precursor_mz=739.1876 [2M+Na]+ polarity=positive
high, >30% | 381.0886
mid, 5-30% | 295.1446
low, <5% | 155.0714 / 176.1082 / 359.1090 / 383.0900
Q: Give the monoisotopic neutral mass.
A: 358.0987
Q: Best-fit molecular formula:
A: C18H18N2O4S
Q: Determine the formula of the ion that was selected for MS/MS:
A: C36H36N4NaO8S2+
Q: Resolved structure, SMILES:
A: O=S(=O)(Cc1noc2ccccc12)N1CC(CO)Cc2ccccc21
Q: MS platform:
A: Bruker timsTOF Pro 2
Q: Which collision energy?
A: 20/40/60 eV combined
Q: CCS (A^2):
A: 255.0
